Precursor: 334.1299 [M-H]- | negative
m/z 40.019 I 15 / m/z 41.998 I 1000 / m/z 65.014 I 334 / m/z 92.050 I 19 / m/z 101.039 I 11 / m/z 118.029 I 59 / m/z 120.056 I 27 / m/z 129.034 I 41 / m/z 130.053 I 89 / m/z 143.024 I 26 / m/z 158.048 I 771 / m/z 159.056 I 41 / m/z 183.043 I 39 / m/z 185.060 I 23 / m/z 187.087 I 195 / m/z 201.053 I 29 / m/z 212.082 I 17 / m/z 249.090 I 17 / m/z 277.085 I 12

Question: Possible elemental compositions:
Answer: C15H23F2NO3S (+1.5 ppm), C18H17N5O2 (-3.1 ppm), C9H19FN9O2P (-3.5 ppm); 26 CHNOPSFCl formulas within 5 ppm
Question: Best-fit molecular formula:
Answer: C18H17N5O2
Question: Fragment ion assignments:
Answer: 187.087 C11H11N2O-; 65.014 C3HN2-; 41.998 CNO-
Question: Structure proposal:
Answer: c1(-c2cccc(OCC)c2)cc(C(=O)NN=Cc2cccnc2)[nH]n1
Question: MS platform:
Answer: Orbitrap ID-X
Question: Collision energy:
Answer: NCE 60%
